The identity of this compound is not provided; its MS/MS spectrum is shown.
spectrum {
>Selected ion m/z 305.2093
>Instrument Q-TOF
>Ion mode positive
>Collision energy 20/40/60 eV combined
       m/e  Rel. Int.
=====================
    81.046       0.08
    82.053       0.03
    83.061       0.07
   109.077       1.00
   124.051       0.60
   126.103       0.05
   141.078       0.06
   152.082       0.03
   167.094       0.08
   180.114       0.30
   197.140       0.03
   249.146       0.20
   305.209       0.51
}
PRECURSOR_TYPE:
[M+H]+
Which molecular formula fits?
C15H24N6O
Functional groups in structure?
urea, pyrazole
Can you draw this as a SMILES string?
C(C)(NC(=O)Nc1cnn(C(C)CC)c1C)c1cnn(C)c1
Identify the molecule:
3-[1-(butan-2-yl)-5-methyl-1H-pyrazol-4-yl]-1-[1-(1-methyl-1H-pyrazol-4-yl)ethyl]urea
